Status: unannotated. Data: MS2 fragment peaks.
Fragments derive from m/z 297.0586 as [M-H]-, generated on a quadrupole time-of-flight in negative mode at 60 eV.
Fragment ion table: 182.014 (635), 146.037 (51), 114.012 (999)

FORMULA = C12H15ClN4OS
GROUPS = amide; aryl chloride
SMILES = CC(C)Cc1nnc(NC(=O)c2cc(Cl)cn2C)s1
NAME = 4-chloro-1-methyl-N-[5-(2-methylpropyl)-1,3,4-thiadiazol-2-yl]-1H-pyrrole-2-carboxamide
